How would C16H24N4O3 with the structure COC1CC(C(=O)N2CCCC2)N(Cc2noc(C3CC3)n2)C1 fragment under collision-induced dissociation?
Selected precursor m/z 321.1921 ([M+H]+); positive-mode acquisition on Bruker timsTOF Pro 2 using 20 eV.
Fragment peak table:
small peaks, below 5% at m/z 122.072	114.092.
mid-size peaks, 5-30% at m/z 211.145	84.081.
big peaks, above 30% of base peak at m/z 321.193	222.124.
CCS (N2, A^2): 176.4
